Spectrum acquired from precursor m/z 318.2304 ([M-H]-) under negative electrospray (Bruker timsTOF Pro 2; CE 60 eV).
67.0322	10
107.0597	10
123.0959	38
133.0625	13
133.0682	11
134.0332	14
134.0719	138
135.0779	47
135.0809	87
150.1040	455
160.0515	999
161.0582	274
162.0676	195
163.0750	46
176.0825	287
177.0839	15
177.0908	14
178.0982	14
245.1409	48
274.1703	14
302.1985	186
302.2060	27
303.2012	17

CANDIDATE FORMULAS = C17H29N5O (+1.5 ppm), C14H30FN5O2 (-2.1 ppm), C17H37NS2 (+2.9 ppm), C17H34FNOS (+9.9 ppm); 8 CHNOPSFCl formulas within 10 ppm
FORMULA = C17H29N5O
PRECURSOR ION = C17H28N5O-
SMILES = CCN(CC)C1CCN(C(=O)Nc2cnc(C(C)(C)C)nc2)C1
